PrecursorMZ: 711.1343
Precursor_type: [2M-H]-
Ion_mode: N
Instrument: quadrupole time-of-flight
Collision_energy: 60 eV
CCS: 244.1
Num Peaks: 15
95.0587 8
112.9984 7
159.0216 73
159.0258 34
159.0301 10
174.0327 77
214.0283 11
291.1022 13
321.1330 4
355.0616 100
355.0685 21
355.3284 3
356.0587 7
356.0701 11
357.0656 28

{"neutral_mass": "356.0710", "formula": "C14H17ClN4O3S", "smiles": "Cc1nc(S(=O)(=O)NCC(=O)NCc2ccc(Cl)cc2)cn1C", "name": "N-[(4-chlorophenyl)methyl]-2-(1,2-dimethyl-1H-imidazole-4-sulfonamido)acetamide"}
